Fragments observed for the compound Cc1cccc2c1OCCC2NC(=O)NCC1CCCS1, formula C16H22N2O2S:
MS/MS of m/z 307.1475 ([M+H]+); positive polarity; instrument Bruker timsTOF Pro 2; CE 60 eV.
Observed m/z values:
(119.086 100) [C9H11+];(91.055 87) [C7H7+];(101.043 46) [C5H9S+];(117.071 43) [C9H9+];(147.081 29) [C10H11O+];(132.058 20) [C9H8O+];(103.055 17) [C8H7+];(104.063 16) [C8H8+]
Ion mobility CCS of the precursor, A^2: 170.1
